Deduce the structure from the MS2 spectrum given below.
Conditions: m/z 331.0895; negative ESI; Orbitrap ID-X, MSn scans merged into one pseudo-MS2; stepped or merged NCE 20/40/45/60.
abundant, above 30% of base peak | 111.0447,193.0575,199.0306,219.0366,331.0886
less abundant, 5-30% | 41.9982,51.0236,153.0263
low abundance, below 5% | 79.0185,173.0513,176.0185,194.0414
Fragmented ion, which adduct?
[M-H]-
Neutral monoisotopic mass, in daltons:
332.0972
Composition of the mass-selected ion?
C17H13F2N2O3-
Which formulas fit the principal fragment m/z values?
193.0575 C10H7F2N2-; 173.0513 C10H6FN2-; 111.0447 C6H7O2-; 51.0236 C4H3-; 41.9982 CNO-
Label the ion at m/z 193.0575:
C10H7F2N2-
Neutral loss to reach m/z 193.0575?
C7H6O3
Is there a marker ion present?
41.9982 = cyanate
From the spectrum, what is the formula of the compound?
C17H14F2N2O3
RDBE:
11
Chemical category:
Quinolines and derivatives / Haloquinolines
Key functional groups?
amide; methoxy; benzene ring; pyridine; furan; aryl fluoride
Compound:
N-(6,8-difluoro-2-methylquinolin-4-yl)-5-(methoxymethyl)furan-2-carboxamide
SMILES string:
COCc1ccc(C(=O)Nc2cc(C)nc3c(F)cc(F)cc23)o1
